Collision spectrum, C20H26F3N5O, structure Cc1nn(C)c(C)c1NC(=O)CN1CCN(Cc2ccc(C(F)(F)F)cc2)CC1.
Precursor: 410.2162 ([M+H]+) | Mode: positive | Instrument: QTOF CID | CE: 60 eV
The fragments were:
- strong [> 30 %]: 159.042 [C8H6F3+]
- medium [5–30 %]: 70.066 [C4H8N+]	97.076 [C5H9N2+]	98.084 [C5H10N2+]	99.092 [C5H11N2+]	214.085 [C11H11F3N+]
- weak [≤ 5 %]: 109.044 [C7H6F+]	165.052	200.068 [C10H9F3N+]	226.084 [C12H11F3N+]	228.100 [C12H13F3N+]	257.126 [C13H16F3N2+]
Collision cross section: 204.4
